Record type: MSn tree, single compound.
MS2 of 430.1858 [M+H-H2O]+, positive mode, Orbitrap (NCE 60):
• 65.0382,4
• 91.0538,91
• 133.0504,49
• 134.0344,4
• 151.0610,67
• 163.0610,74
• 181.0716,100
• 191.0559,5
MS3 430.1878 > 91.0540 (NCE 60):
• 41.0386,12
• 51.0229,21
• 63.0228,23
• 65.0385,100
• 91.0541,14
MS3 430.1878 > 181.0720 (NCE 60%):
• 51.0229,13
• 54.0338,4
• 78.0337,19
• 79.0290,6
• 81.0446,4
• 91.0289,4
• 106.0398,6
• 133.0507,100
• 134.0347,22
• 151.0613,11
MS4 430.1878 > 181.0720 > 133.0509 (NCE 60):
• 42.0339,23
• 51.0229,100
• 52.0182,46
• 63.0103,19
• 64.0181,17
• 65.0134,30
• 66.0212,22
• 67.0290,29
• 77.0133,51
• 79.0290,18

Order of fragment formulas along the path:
C24H24N5O3+ -(C17H17N5O3)-> C7H7+
Q: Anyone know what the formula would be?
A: C24H25N5O4
Q: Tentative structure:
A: n1cc2c(=O)n(CC(=O)N(Cc3ccccc3)CC(O)c3cccc(OC)c3)cnc2n1C
